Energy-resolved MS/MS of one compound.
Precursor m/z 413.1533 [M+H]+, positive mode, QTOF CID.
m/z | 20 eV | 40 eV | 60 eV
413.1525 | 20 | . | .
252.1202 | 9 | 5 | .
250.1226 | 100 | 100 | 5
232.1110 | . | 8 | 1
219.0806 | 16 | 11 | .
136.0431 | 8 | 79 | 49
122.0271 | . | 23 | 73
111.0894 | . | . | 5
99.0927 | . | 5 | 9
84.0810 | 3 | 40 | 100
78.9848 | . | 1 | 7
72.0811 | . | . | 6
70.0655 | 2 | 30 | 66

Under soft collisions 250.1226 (C9H20N3O3S+) leads; under hard collisions 84.0810 (C5H10N+) leads.
Major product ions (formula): 250.1226 C9H20N3O3S+, 219.0806 C8H15N2O3S+, 136.0431 C4H10NO2S+, 122.0271 C3H8NO2S+, 84.0810 C5H10N+, 70.0655 C4H8N+
Provide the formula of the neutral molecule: C14H28N4O6S2
Give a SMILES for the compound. CC(NS(C)(=O)=O)C(=O)NC1CC(N(C)C(=O)C(C)(C)NS(C)(=O)=O)C1
Putative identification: 2-methanesulfonamido-N-[3-(2-methanesulfonamidopropanamido)cyclobutyl]-N,2-dimethylpropanamide
